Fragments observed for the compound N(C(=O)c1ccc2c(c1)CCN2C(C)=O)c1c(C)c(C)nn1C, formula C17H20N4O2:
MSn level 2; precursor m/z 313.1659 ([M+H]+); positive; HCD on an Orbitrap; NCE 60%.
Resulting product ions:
146.0597 100 C9H8NO+
118.0648 14 C8H8N+
188.0702 6 C11H10NO2+
